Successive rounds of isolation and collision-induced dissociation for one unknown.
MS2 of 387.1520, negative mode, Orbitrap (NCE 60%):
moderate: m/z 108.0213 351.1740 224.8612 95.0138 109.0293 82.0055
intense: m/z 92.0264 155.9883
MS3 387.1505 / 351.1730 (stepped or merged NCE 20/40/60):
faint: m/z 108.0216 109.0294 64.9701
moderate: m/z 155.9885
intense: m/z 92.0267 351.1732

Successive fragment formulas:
C18H28ClN2O3S-, minus ClH gives C18H27N2O3S-
Question: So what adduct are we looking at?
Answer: [M+Cl]-
Question: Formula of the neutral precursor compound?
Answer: C18H28N2O3S
Question: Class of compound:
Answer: Benzenoids > Benzene and substituted derivatives > Benzenesulfonamides
Question: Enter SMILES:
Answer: CC1CCN(CCC2CCCN2S(=O)(=O)c2cccc(O)c2)CC1
